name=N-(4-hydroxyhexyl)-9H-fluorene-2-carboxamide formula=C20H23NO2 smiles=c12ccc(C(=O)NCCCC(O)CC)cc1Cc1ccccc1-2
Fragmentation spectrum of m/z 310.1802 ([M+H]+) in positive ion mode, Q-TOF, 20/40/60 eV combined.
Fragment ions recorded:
Mass,Rel. Int.
164.0625,2.3
165.0710,64.9
193.0663,100.0
292.1701,16.4
310.1816,2.1
